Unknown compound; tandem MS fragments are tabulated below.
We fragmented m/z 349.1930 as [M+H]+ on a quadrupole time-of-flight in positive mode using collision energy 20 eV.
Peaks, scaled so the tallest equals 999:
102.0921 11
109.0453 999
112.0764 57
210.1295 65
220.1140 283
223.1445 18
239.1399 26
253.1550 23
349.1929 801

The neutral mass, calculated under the [M+H]+ assumption, is 349.1930 - 1.0073 = 348.1857 Da.
Of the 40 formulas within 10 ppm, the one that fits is C19H25FN2O3 (+2.3 ppm, RDBE 8).
Top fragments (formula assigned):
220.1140 C13H15FNO+, loss of C6H11NO2
210.1295 C12H17FNO+, loss of C7H9NO2
112.0764 C6H10NO+, loss of C13H16FNO2
109.0453 C7H6F+, loss of C12H20N2O3; fluorobenzyl
Portions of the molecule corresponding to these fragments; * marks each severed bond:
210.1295 *N1CCC(OCc2ccc(F)cc2)CC1
112.0764 *C1CC(C)CC(=O)N1
109.0453 *Cc1ccc(F)cc1
Spectrum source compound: CC1CC(=O)NC(C(=O)N2CCC(OCc3ccc(F)cc3)CC2)C1, C19H25FN2O3.
